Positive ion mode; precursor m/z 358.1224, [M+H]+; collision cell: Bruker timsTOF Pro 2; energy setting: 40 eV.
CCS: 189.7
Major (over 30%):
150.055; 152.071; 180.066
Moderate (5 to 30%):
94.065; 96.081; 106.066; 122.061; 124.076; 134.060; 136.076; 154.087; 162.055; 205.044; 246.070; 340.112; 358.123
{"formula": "C18H19N3O3S", "name": "N-(4,6-dimethyl-1,3-benzothiazol-2-yl)-2-(oxan-4-yl)-1,3-oxazole-4-carboxamide", "smiles": "C1CC(c2nc(C(=O)Nc3nc4c(C)cc(C)cc4s3)co2)CCO1"}
